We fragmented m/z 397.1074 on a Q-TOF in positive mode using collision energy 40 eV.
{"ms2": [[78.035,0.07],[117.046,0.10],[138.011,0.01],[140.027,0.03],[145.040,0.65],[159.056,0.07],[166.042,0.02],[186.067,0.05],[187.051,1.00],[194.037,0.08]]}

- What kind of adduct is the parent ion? [M+H]+
- Neutral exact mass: 396.0989
- Which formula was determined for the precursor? C20H18ClN4O3+
- Main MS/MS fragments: 194.037 C10H9ClNO+, 186.067 C10H8N3O+, 159.056 C9H7N2O+, 145.040 C8H5N2O+, 117.046 C7H5N2+, 78.035 C5H4N+
- Peak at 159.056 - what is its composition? C9H7N2O+
- Lost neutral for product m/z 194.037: C10H9N3O2
- what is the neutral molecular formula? C20H17ClN4O3
- Sum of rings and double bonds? 14
- Functional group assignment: amide; lactam; benzene ring; pyridine; aryl chloride
- Which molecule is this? N-[1-(4-chlorophenyl)-2-oxopyrrolidin-3-yl]-5-methyl-3-(pyridin-2-yl)-1,2-oxazole-4-carboxamide
- SMILES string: Cc1onc(-c2ccccn2)c1C(=O)NC1CCN(c2ccc(Cl)cc2)C1=O
